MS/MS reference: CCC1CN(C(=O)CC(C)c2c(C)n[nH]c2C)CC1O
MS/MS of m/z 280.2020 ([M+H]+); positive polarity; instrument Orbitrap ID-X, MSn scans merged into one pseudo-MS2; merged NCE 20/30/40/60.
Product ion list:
280.2020 <15%> [C15H26N3O2+]; 165.1022 <24%> [C9H13N2O+]; 123.0914 <100%> [C7H11N2+]; 116.1069 <27%> [C6H14NO+]; 98.0963 <42%> [C6H12N+]; 69.0334 <16%> [C4H5O+]; 67.0415 <15%> [C4H5N+]; 42.0338 <31%> [C2H4N+]
